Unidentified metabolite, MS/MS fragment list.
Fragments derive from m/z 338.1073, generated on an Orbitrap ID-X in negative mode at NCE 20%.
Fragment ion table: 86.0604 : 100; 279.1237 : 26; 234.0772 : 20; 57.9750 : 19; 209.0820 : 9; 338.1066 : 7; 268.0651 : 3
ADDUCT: [M-H]-
FRAGMENTS: 209.0820 C12H9N4-, 86.0604 C4H8NO-, 57.9750 CNS-
FORMULA: C17H17N5OS
RDBE: 12
NAME: N-butyryl-N'-(2-phenyl-2H-1,2,3-benzotriazol-5-yl)thiourea
SMILES: CCCC(=O)NC(=S)Nc1ccc2nn(-c3ccccc3)nc2c1
